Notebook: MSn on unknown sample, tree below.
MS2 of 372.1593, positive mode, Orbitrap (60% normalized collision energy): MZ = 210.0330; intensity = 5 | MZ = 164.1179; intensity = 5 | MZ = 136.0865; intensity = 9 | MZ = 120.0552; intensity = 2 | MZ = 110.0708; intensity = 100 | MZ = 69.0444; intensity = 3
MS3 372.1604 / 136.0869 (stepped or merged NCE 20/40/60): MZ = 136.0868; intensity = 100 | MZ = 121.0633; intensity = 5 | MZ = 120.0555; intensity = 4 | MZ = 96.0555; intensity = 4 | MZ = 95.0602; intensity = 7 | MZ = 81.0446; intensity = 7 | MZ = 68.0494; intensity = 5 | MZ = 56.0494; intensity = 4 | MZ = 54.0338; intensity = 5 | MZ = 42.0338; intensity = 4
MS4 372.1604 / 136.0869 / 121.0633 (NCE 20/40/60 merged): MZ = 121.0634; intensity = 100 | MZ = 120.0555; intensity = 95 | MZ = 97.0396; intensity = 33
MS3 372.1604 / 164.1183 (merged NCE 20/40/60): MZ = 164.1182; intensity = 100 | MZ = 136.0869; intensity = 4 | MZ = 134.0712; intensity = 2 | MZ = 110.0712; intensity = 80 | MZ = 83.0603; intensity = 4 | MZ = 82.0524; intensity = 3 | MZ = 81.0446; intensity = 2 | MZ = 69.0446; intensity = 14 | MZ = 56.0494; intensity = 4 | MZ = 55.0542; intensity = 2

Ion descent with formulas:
C17H22N7OS+, minus C10H12N4OS gives C7H10N3+, minus CH3 gives C6H7N3+
C17H22N7OS+, minus C8H8N4OS gives C9H14N3+
1. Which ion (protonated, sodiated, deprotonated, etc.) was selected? [M+H]+
2. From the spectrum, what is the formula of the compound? C17H21N7OS
3. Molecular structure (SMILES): Cn1cc(-c2nc(C(=O)NC3CCN(c4nccn4C)CC3)cs2)cn1
